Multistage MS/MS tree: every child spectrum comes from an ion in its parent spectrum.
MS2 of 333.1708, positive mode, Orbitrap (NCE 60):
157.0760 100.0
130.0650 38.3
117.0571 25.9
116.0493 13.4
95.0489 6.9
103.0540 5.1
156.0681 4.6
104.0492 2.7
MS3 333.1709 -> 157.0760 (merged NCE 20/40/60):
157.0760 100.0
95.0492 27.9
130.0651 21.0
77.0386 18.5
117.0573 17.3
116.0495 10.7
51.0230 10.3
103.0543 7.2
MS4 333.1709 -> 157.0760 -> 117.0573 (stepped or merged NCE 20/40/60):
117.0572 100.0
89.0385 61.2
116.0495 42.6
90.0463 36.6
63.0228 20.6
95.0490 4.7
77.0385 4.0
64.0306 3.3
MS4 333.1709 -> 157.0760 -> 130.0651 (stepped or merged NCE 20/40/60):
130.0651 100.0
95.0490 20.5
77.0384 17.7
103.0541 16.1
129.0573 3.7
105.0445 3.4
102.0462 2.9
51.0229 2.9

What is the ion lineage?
C20H21N4O+ -(C10H12N2O)-> C10H9N2+ -(C2H2N)-> C8H7N+
C20H21N4O+ -(C10H12N2O)-> C10H9N2+ -(CHN)-> C9H8N+
1. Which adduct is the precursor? [M+H]+
2. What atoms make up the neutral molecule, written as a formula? C20H20N4O
3. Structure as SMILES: O=C1CCCc2cc(NCc3ccn(-c4ccccc4)n3)ccc2N1
